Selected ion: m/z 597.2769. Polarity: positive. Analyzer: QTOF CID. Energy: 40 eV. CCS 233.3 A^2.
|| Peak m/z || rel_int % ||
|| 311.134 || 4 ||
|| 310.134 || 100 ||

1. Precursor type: [2M+Na]+
2. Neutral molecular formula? C16H18FN3O
